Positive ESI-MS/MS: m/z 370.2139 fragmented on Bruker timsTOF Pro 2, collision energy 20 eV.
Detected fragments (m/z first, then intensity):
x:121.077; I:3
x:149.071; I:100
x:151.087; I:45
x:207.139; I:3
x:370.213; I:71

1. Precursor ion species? [M+H]+
2. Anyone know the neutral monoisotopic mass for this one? 369.2052
3. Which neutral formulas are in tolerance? C14H33ClN5O2P (+1.6 ppm), C21H27N3O3 (+3.7 ppm), C17H31F3NO2P (+5.9 ppm), C16H36ClN3S2 (+7.3 ppm), C14H32FN5OS2 (+9.2 ppm); 43 CHNOPSFCl formulas within 10 ppm
4. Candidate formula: C21H27N3O3
5. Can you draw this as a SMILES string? CCOc1cc2c(cc1OCC)CN(C(=O)c1cn(C)nc1C1CC1)CC2
